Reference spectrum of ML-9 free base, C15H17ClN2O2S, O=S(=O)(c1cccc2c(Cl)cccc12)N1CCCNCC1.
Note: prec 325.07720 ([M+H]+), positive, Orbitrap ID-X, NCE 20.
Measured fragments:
peakList = [
    (44.04930, 0.04, "C2H6N+"),
    (58.06480, 0.04, "C3H8N+"),
    (99.09126, 0.11, "C5H11N2+"),
    (163.05309, 0.03, "C5H11N2O2S+"),
    (325.07715, 1.00, "C15H18ClN2O2S+")
]
